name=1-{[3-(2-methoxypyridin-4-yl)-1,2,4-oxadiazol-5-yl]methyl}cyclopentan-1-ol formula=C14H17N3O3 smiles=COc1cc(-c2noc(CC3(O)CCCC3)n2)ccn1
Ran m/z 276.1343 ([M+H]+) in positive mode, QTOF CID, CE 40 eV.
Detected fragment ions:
109.0528 14 C6H7NO+
119.0248 8 C6H3N2O+
135.0559 47 C7H7N2O+
149.0590 76
151.0509 100 C7H7N2O2+
164.0827 32 C8H10N3O+
192.0773 9 C9H10N3O2+
276.1350 8 C14H18N3O3+
